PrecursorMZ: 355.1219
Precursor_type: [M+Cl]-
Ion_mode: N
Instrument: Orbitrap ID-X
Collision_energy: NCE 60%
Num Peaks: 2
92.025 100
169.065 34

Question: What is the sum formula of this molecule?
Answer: C20H20N2O2
Question: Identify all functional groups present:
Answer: alcohol, urea, benzene ring
Question: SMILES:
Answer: c1cccc2c(C(O)CCNC(=O)Nc3ccccc3)cccc12
